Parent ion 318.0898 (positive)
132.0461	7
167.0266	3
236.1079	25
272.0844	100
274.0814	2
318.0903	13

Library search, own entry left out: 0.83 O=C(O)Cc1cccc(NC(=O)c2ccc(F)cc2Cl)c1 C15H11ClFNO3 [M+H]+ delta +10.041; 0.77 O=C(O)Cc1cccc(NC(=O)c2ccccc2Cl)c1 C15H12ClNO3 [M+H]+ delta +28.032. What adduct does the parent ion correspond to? [M+H]+. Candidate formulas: C18H11F4N (-0.8 ppm), C17H16ClNO3 (+2.1 ppm), C16H16NO4P (+2.6 ppm), C11H11N9OS (+5.7 ppm); 60 CHNOPSFCl formulas within 10 ppm. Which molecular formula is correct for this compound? C17H16ClNO3. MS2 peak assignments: 272.0844 C16H15ClNO+; 236.1079 C16H14NO+; 132.0461 C8H6NO+. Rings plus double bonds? 10. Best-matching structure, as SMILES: Cc1cc(Cl)c(C(=O)Nc2cccc(CC(=O)O)c2)cc1C. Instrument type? Bruker timsTOF Pro 2. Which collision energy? 20 eV.
